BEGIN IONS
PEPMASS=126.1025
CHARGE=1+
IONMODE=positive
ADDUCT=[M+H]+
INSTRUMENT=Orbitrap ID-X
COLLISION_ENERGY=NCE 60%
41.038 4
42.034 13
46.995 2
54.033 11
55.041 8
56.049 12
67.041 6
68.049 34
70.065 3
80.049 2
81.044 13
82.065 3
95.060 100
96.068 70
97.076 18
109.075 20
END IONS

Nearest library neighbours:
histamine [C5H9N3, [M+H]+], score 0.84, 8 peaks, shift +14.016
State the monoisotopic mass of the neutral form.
125.0953
Candidate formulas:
C6H11N3 (-0.6 ppm)
Write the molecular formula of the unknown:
C6H11N3
Deduce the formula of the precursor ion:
C6H12N3+
Give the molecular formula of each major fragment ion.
109.075 C6H9N2+; 96.068 C5H8N2+; 95.060 C5H7N2+
To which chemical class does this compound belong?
Azoles
SMILES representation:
Cn1cncc1CCN
Which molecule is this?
3-Methylhistamine
